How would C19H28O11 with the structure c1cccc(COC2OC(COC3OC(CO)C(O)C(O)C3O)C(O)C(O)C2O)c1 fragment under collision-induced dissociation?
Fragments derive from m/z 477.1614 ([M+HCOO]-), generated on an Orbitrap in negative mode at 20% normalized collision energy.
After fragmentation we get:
Large (over 30%): m/z 431.1531
Medium (5 to 30%): m/z 269.1017 [C13H17O6-],161.0454 [C6H9O5-],113.0245 [C5H5O3-],101.0244 [C4H5O3-],71.0137 [C3H3O2-]
Small (up to 5%): m/z 89.0243 [C3H5O3-],73.0294 [C3H5O2-]
